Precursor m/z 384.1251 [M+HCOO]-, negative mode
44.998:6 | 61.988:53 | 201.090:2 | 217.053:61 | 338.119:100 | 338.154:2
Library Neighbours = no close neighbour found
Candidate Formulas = C20H18FNO3 (-0.5 ppm), C8H18F5N7S (+1.3 ppm), C14H19FN5O2P (+2.5 ppm), C15H21N3O4S (+4.8 ppm); 30 CHNOPSFCl formulas within 5 ppm
Formula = C20H18FNO3
Fragments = 338.119 C20H17FNO3-
Neutral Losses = CH2O2 (formic acid from the adduct) to 338.119
Smiles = Cc1ccc(OCc2ccc(C(=O)Nc3ccc(F)cc3)o2)cc1C
Instrument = Orbitrap ID-X
Collision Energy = NCE 20%
